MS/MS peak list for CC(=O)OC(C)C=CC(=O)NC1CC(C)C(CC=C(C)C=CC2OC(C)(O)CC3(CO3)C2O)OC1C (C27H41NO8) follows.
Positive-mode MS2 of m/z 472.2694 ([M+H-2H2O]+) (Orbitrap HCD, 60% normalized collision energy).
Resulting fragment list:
157.1020  22
154.0867  21
145.1018  22
137.0601  23
131.0861  32
128.1074  44
126.0917  25
110.0968  48
105.0700  40
99.0443  100
98.0603  93
95.0493  35
93.0700  29
91.0545  21
81.0699  27
81.0337  58
69.0700  36
55.0543  57
53.0387  24
43.0180  45
